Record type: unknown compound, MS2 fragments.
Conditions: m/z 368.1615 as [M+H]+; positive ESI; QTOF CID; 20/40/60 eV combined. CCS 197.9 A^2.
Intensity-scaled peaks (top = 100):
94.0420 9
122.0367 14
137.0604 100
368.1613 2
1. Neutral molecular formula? C20H21N3O4
2. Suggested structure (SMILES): COc1ccc(CN2CCOC(c3noc(-c4ccccc4)n3)C2)cc1O
